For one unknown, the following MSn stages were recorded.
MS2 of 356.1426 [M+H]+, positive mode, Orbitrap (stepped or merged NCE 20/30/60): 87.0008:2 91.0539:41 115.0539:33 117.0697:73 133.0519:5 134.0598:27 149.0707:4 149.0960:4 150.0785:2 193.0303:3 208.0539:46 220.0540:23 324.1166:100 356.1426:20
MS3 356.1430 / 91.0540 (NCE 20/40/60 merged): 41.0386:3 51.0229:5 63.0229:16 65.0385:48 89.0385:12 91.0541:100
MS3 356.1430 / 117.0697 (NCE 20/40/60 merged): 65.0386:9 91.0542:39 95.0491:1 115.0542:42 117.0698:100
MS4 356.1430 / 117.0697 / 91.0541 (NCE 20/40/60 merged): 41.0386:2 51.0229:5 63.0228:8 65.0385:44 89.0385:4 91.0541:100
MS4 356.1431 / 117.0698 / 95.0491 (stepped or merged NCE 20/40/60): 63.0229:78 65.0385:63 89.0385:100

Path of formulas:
C19H22N3O2S+, minus C12H15N3O2S gives C7H7+
C19H22N3O2S+, minus C10H13N3O2S gives C9H9+, minus C2H2 gives C7H7+
What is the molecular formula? C19H21N3O2S. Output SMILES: COc1ccc(-c2nc(SCC(Cc3ccccc3)OC)n[nH]2)cc1.
